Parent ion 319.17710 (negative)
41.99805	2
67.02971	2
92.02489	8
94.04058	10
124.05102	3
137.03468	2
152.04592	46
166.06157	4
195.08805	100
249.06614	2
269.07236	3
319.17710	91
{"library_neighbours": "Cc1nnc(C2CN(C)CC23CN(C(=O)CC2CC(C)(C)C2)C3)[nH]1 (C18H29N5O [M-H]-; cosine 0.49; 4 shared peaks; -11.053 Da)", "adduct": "[M-H]-", "formula": "C16H24N4O3", "smiles": "n1ccc(NCCNC(=O)CC2CCCCC2)nc1C(=O)OC", "instrument": "Orbitrap ID-X", "collision_energy": "merged NCE 20/30/60"}
